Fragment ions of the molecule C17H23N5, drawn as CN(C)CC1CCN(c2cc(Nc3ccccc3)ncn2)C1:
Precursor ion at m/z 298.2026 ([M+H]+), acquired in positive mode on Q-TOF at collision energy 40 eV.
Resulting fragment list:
strong (>30%): 199.098 239.129 241.146 253.145 298.203
medium (5-30%): 172.087 212.104 225.112
CCS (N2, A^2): 178.8
